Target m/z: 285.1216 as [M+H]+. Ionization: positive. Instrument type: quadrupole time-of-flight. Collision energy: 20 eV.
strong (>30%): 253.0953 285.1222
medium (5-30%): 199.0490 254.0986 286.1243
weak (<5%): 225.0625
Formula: C14H15F3N2O
Smiles: COC1CCN(c2ccc(C#N)c(C(F)(F)F)c2)CC1
